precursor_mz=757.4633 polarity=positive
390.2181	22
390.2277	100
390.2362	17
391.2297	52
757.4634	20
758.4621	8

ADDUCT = [2M+Na]+
FORMULA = C21H29N5O
RDBE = 10
INSTRUMENT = Bruker timsTOF Pro 2
COLLISION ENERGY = 20 eV
CCS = 276.3
